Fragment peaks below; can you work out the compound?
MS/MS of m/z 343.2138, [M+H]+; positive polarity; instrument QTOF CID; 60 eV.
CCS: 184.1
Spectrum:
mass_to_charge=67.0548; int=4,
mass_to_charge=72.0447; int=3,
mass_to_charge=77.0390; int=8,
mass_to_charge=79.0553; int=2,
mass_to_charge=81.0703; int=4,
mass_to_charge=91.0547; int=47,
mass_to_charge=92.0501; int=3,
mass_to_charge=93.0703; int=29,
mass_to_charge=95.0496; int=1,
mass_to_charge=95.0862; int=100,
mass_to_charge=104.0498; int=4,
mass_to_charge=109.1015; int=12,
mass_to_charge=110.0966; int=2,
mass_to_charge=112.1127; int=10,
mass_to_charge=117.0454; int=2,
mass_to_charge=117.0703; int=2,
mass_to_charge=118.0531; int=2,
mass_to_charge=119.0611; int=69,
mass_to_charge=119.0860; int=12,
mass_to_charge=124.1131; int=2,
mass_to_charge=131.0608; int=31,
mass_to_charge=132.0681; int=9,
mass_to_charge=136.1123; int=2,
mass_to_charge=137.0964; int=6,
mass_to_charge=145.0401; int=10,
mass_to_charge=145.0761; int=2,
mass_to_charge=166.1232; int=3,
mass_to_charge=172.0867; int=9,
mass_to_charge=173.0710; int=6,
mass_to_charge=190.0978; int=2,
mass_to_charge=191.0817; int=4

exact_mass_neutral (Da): 342.2056
Which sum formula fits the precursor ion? C19H27N4O2+
Major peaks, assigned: 119.0611 C7H7N2+, 95.0862 C7H11+, 91.0547 C7H7+
State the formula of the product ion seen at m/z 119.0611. C7H7N2+
Neutral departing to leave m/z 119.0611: C12H20N2O2
Indicative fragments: 77.0390 = phenyl
What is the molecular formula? C19H26N4O2
DBE: 9
List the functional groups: amide, benzene ring, imidazole
SMILES: C(N)(=O)CC(NC(=O)CCn1cnc2ccccc21)C1CCCCC1
